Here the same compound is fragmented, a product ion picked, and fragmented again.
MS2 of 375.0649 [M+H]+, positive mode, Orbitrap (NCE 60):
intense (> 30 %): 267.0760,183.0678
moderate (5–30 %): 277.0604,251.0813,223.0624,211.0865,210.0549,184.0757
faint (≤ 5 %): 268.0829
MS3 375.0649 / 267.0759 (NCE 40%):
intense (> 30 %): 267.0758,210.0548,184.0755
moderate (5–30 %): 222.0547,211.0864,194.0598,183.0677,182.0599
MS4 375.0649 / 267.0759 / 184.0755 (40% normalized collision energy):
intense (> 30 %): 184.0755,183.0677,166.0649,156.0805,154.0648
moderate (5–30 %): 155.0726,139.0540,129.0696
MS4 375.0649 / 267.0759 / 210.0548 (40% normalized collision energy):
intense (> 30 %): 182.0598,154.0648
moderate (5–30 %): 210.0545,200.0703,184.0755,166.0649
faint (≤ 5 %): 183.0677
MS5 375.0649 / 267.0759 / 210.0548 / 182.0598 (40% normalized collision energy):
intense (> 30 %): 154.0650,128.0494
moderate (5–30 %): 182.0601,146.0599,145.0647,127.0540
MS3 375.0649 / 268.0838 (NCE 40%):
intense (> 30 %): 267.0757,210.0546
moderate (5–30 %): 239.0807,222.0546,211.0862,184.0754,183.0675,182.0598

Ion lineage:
C17H15N2O6S+, minus C2H4O3S gives C15H11N2O3+, minus C2H3NO gives C13H8NO2+, minus CO gives C12H8NO+
C17H15N2O6S+, minus C2H3O3S gives C15H12N2O3+
- Molecular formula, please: C17H14N2O6S
- Please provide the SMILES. CS(=O)(=O)Nc1cc2occ(NC=O)c(=O)c2cc1Oc1ccccc1
- Substance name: Iguratimod
